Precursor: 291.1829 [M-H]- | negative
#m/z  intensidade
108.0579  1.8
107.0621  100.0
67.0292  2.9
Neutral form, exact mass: 292.1899
Anyone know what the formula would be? C15H24N4O2
Structure, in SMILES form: Cc1cc(NC(=O)NCCN2CCOCC2(C)C)ccn1
Which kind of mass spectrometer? Bruker timsTOF Pro 2
Energy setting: 60 eV
Collision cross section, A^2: 178.5
